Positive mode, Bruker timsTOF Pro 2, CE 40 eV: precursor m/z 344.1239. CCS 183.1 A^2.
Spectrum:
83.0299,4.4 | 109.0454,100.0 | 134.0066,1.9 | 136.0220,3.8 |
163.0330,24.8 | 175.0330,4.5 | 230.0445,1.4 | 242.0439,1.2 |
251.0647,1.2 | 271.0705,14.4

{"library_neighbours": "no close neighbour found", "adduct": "[M+H]+", "neutral_mass": "343.1155", "candidate_formulas": "C12H20F3N3O3S (-3.3 ppm), C18H18FN3OS (+3.4 ppm), C8H16F3N9OS (+4.6 ppm), C17H17F4NO2 (-8.5 ppm); 72 CHNOPSFCl formulas within 10 ppm", "formula": "C18H18FN3OS", "smiles": "CCN(Cc1cccc(F)c1)C(=O)Cn1ccc(-c2ccsc2)n1", "name": "N-ethyl-N-[(3-fluorophenyl)methyl]-2-[3-(thiophen-3-yl)-1H-pyrazol-1-yl]acetamide"}
